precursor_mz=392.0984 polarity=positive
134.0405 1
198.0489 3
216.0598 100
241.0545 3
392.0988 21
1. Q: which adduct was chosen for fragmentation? [M+H]+
2. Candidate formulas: C11H14F5N5O5 (-1.0 ppm), C12H27ClN3O3PS2 (-2.2 ppm), C19H16ClF2N3O2 (+3.1 ppm), C12H19ClN7O4P (-3.4 ppm), C11H19F6NO5S (+5.9 ppm); 157 CHNOPSFCl formulas within 10 ppm
3. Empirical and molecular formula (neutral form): C19H16ClF2N3O2
4. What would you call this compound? 2-(3-chloro-4-fluorophenyl)-N-[(5-cyano-2-fluorophenyl)methyl]morpholine-4-carboxamide
5. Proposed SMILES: N#Cc1ccc(F)c(CNC(=O)N2CCOC(c3ccc(F)c(Cl)c3)C2)c1
6. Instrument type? Bruker timsTOF Pro 2
7. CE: 20 eV
8. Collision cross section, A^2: 189.8
